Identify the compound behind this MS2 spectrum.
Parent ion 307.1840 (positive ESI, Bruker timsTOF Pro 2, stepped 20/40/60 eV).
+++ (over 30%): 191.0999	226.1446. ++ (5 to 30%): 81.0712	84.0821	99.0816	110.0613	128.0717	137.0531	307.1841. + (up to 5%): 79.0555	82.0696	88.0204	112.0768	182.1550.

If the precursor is [M+H]+, then M = 307.1840 - 1.0073 = 306.1767 Da.
How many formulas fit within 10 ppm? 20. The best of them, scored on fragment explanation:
C9H22N8O4 +1.1 ppm, 72%
C14H24F2N2O3 +4.0 ppm, 99%
C17H23FN2O2 +7.7 ppm, 73%
C9H23ClN10 -9.3 ppm, 57%
Fragment-based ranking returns C14H24F2N2O3; error = +4.0 ppm, RDBE = 3.
Major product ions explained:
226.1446 C12H20NO3+, loss of C2H5F2N
191.0999 C8H13F2N2O+, loss of C6H12O2
99.0816 C6H11O+, loss of C8H14F2N2O2
84.0821 C5H10N+, loss of C9H15F2NO3; tetrahydropyridinium (piperidine type)
81.0712 C6H9+, loss of C8H16F2N2O3
Substructure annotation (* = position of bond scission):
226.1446 *C(=O)N1CCC(OCC2CCCCO2)CC1
191.0999 *C1CCN(C(=O)NCC(F)F)CC1
99.0816 *CC1CCCCO1
84.0821 *C1CCN(*)CC1
So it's O=C(NCC(F)F)N1CCC(OCC2CCCCO2)CC1, which fits C14H24F2N2O3.
